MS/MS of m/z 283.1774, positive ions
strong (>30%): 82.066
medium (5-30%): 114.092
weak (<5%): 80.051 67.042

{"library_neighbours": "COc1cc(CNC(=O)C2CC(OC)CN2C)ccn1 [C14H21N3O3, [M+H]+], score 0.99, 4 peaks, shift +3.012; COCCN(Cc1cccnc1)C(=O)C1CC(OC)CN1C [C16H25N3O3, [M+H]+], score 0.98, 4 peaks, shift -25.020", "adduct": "[M+H]+", "formula": "C13H22N4O3", "fragments": "114.092 C6H12NO+; 82.066 C5H8N+; 80.051 C5H6N+; 67.042 C4H5N+", "smiles": "O(C)C1CC(C(=O)Nc2ccn(CCOC)n2)N(C)C1", "instrument": "Bruker timsTOF Pro 2", "collision_energy": "60 eV", "ccs": "163.2"}
